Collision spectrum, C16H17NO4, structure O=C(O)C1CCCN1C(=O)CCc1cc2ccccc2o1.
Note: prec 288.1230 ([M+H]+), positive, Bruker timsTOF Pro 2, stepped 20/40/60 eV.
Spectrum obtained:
{"data": [[288.1237,28,"C16H18NO4+"],[242.1183,14,"C15H16NO2+"],[131.0500,100,"C9H7O+"],[116.0710,57,"C5H10NO2+"],[103.0548,6,"C8H7+"],[77.0388,5,"C6H5+"],[70.0654,21,"C4H8N+"]]}
Ion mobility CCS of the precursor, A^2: 165.1
